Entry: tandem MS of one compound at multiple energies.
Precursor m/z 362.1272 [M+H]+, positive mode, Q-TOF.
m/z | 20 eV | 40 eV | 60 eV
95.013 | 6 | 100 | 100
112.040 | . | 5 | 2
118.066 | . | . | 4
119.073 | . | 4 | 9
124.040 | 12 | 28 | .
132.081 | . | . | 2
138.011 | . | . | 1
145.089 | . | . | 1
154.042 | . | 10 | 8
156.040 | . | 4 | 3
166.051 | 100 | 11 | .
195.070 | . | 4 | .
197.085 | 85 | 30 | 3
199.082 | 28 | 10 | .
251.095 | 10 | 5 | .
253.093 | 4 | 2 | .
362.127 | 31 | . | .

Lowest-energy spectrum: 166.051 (C8H8NO3+) on top. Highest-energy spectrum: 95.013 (C5H3O2+) on top.
fragments	251.095 C13H16ClN2O+; 197.085 C10H14ClN2+; 166.051 C8H8NO3+; 124.040 C6H6NO2+; 95.013 C5H3O2+
formula	C18H20ClN3O3
smiles	c1cocc1C(=O)NCCC(=O)N1CCN(c2ccc(Cl)cc2)CC1
